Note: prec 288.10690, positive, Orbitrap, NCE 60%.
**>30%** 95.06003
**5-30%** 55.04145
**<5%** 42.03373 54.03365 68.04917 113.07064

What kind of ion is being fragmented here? [M+H]+
Formula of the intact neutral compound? C11H12F3N5O
SMILES: Cn1ccc(CNC(=O)c2cc(C(F)(F)F)n(C)n2)n1
